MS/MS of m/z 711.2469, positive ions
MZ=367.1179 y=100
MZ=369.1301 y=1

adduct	[2M+Na]+
neutral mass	344.1285
formula	C17H17FN4O3
instrument	Bruker timsTOF Pro 2
collision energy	20 eV
ccs	244.7
